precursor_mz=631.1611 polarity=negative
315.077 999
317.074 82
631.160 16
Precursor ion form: [2M-H]-. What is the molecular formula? C14H13ClN6O. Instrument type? Bruker timsTOF Pro 2. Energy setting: 20 eV. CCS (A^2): 228.4.
